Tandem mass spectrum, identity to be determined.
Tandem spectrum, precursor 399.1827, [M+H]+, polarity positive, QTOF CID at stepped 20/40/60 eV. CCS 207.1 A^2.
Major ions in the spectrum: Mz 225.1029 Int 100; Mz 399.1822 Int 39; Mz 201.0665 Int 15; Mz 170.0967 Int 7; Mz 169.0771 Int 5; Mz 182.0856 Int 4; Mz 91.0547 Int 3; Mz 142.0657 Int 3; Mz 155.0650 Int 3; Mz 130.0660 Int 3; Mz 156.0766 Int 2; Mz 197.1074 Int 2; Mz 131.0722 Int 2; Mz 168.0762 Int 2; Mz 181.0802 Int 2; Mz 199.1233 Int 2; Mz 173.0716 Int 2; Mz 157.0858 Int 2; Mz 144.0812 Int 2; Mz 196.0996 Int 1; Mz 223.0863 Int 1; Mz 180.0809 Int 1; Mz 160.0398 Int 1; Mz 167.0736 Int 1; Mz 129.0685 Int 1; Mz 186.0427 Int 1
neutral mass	398.1743
fragments	225.1029 C14H13N2O+; 201.0665 C11H9N2O2+; 182.0856 C12H10N2+; 169.0771 C11H9N2+
formula	C24H22N4O2
smiles	Cc1ccccc1-n1nc(C(=O)Nc2cccc3c(=O)n(C)ccc23)c2c1CCC2
